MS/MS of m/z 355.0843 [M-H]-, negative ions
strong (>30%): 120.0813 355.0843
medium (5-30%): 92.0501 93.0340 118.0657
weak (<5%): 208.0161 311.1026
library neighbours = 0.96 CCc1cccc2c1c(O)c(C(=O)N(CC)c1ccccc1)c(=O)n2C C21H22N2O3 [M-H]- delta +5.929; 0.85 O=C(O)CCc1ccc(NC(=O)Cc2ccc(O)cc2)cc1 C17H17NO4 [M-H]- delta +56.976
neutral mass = 356.0928
formula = C19H17ClN2O3
fragments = 120.0813 C8H10N-; 118.0657 C8H8N-; 92.0501 C6H6N-
class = Benzenoids > Benzene and substituted derivatives > Anilides
groups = amide; benzene ring; pyridine; aryl chloride
name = Laquinimod
smiles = O=C(c1c(O)c2c(Cl)cccc2n(C)c1=O)N(CC)c1ccccc1
instrument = Orbitrap ID-X
collision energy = merged NCE 20/45/60
